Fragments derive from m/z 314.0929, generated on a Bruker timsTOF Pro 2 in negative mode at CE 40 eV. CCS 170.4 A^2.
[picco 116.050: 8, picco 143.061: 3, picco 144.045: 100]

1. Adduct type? [M-H]-
2. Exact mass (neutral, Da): 315.1008
3. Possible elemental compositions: C19H13N3O2 (-1.9 ppm), C14H13F4N3O (+2.2 ppm), C15H9N9 (+6.6 ppm), C11H14FN5O5 (+7.2 ppm), C18H18ClNO2 (-7.7 ppm); 50 CHNOPSFCl formulas within 10 ppm
4. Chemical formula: C19H13N3O2
5. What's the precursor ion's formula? C19H12N3O2-
6. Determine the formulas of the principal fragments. 144.045 C9H6NO-; 116.050 C8H6N-
7. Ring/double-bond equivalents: 15
8. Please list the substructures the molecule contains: amide, benzene ring, pyridine
9. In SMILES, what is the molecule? O=C(Nc1cccc2cccnc12)c1cccc2ccc(O)nc12
